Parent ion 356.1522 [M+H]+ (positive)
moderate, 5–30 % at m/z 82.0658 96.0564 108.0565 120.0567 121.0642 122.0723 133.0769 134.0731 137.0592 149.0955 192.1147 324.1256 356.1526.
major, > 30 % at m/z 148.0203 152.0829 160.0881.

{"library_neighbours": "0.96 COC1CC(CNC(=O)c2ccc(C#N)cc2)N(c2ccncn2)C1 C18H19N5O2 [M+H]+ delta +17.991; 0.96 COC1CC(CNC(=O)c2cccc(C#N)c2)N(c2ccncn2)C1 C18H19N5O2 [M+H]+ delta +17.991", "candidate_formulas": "C19H22N3O2P (-0.1 ppm), C18H18FN5O2 (+1.3 ppm), C10H25N7O3S2 (-3.1 ppm), C10H23ClFN9S (-5.8 ppm), C12H22F5NO5 (+8.8 ppm); 56 CHNOPSFCl formulas within 10 ppm", "formula": "C18H18FN5O2", "fragments": "324.1256 C17H15FN5O+; 148.0203 C8H3FNO+; 82.0658 C5H8N+", "smiles": "C(=O)(NCC1CC(OC)CN1c1ccncn1)c1ccc(F)c(C#N)c1", "instrument": "Bruker timsTOF Pro 2", "collision_energy": "40 eV", "ccs": "182.0"}
